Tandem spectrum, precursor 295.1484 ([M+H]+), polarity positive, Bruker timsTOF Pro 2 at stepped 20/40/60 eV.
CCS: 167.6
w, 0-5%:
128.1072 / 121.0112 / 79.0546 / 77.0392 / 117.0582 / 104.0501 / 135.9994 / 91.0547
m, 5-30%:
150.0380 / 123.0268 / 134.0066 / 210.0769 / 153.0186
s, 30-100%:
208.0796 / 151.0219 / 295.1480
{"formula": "C15H22N2O2S", "smiles": "CSc1ccccc1C(=O)NCC(C)N1CCOCC1"}
